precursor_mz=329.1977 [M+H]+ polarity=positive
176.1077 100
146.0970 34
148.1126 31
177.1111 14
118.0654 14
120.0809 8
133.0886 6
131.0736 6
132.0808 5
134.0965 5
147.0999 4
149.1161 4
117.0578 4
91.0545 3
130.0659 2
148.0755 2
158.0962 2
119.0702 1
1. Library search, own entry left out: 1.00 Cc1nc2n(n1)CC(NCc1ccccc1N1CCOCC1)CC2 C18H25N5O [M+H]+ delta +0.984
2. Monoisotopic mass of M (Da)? 328.1899
3. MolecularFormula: C18H24N4O2
4. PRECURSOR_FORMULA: C18H25N4O2+
5. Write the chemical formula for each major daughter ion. 176.1077 C11H14NO+, 148.1126 C10H14N+, 146.0970 C10H12N+
6. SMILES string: OC1CC(NCc2ccccc2N2CCOCC2)C1n1cccn1
7. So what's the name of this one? (1R,2R,3S)-3-({[2-(morpholin-4-yl)phenyl]methyl}amino)-2-(1H-pyrazol-1-yl)cyclobutan-1-ol
8. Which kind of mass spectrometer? Bruker timsTOF Pro 2
9. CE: 40 eV
10. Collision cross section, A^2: 174.5
